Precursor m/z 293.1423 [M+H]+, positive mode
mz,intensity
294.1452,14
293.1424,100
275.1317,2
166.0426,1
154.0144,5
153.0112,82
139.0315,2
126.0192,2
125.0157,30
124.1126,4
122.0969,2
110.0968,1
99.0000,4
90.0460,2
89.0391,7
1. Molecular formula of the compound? C16H21ClN2O
2. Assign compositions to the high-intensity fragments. 153.0112 C8H6ClO+, 125.0157 C7H6Cl+, 124.1126 C8H14N+, 89.0391 C7H5+
3. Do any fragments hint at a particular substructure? 125.0157 = chlorobenzyl
4. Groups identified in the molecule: amide, tertiary amine, benzene ring, pyrrolidine, aryl chloride
5. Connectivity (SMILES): Cc1ccc(C(=O)NCC2CCN(C3CC3)C2)c(Cl)c1
6. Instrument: Bruker timsTOF Pro 2
7. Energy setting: 20/40/60 eV combined
8. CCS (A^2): 167.5
